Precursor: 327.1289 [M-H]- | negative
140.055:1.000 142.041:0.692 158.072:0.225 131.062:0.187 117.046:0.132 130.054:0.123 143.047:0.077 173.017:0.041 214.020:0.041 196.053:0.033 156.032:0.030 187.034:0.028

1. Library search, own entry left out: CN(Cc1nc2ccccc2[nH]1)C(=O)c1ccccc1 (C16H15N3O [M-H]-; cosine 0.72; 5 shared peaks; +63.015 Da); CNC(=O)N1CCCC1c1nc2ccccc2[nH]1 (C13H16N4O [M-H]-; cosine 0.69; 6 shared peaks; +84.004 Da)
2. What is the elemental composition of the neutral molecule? C17H20N4OS
3. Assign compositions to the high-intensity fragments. 158.072 C9H8N3-; 142.041 C8H4N3-; 140.055 C7H10NS-; 131.062 C8H7N2-; 117.046 C7H5N2-
4. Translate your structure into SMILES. n1cc(C(=O)N(C)Cc2nc3ccccc3[nH]2)sc1C(C)(C)C
5. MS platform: Bruker timsTOF Pro 2
6. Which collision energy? 60 eV
7. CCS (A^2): 185.9
